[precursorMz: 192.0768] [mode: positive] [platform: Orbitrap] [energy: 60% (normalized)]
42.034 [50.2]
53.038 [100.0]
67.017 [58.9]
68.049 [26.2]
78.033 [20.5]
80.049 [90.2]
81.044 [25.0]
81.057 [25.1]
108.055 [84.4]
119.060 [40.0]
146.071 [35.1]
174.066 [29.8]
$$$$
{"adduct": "[M+H]+", "formula": "C9H9N3O2", "smiles": "Cc1nc2ccnn2c(C)c1C(=O)O"}
